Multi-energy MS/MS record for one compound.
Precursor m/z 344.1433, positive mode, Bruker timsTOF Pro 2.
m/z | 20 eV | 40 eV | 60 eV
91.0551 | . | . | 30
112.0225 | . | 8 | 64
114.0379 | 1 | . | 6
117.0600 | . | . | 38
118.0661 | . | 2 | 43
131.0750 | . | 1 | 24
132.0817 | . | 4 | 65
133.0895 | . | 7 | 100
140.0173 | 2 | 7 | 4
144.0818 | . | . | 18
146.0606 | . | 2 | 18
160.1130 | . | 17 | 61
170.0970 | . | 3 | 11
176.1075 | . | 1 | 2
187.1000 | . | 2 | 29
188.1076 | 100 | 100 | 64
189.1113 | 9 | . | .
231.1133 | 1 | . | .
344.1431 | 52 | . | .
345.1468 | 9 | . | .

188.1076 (C12H14NO+) dominates at low energy and 133.0895 (C9H11N+) at high energy.
Adduct	[M+H]+
Fragments	188.1076 C12H14NO+, 187.1000 C12H13NO+, 170.0970 C12H12N+, 160.1130 C11H14N+, 146.0606 C9H8NO+, 144.0818 C10H10N+, 133.0895 C9H11N+, 132.0817 C9H10N+
Formula	C18H21N3O2S
Smiles	CCc1ncc(C(=O)NCc2cccc(N3CCCCC3=O)c2)s1
